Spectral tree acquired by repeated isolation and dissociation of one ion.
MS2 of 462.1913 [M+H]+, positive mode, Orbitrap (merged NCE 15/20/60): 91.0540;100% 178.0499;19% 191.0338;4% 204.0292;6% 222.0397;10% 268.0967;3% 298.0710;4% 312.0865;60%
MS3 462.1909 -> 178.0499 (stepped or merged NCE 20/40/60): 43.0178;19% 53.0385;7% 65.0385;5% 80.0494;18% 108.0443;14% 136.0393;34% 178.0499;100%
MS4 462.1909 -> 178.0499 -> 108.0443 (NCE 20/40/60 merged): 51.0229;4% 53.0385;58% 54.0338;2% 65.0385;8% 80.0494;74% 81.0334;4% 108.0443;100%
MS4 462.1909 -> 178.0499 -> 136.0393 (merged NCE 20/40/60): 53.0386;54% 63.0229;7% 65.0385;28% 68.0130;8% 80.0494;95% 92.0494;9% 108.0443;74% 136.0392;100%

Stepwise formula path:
C27H28NO6+ -(C18H20O3)-> C9H8NO3+ -(C2H2O)-> C7H6NO2+
Question: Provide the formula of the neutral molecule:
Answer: C27H27NO6
Question: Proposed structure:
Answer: CCCCOc1ccccc1C1C(C(=O)OCc2ccccc2)=C(N)Oc2cc(C)oc(=O)c21
Question: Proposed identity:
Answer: benzyl 2-amino-4-(2-butoxyphenyl)-7-methyl-5-oxo-4H,5H-pyrano[4,3-b]pyran-3-carboxylate
